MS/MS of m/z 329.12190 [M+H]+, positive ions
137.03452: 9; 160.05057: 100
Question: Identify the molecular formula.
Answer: C14H15F3N4O2
Question: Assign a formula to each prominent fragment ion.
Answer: 160.05057 C8H6N3O+
Question: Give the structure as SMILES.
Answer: O=C(Nc1ccn2ccnc2c1)N1CCC(O)(C(F)(F)F)CC1
Question: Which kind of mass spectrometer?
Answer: Orbitrap ID-X
Question: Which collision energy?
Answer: 60% (normalized)
